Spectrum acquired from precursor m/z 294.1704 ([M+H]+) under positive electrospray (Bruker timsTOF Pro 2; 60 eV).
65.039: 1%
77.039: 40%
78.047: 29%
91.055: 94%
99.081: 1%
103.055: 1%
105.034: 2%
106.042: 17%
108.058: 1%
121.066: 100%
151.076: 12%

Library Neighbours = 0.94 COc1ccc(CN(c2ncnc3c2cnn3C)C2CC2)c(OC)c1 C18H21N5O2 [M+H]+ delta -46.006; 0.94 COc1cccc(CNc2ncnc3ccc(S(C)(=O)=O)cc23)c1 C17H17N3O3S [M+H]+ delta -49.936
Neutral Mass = 293.1627
Formula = C16H23NO4
Precursor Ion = C16H24NO4+
Fragments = 151.076 C9H11O2+; 121.066 C8H9O+; 106.042 C7H6O+; 91.055 C7H7+; 78.047 C6H6+; 77.039 C6H5+
Groups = amide; methoxy; benzene ring
Smiles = COc1ccc(CNC(=O)C2CCCOC2C)c(OC)c1
